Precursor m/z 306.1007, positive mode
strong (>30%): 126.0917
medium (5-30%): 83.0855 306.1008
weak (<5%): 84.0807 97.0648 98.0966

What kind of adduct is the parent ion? [M+H]+. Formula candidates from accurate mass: C15H16ClN3O2 (+1.0 ppm), C9H17F2NO8 (+3.9 ppm), C13H15N5O2S (-4.0 ppm), C8H18F3N5S2 (-7.0 ppm); 50 CHNOPSFCl formulas within 10 ppm. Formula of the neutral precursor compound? C15H16ClN3O2. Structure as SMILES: CC1CCN(C(=O)c2nc(-c3cccc(Cl)c3)no2)CC1. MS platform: Bruker timsTOF Pro 2. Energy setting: 20 eV. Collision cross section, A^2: 173.4.
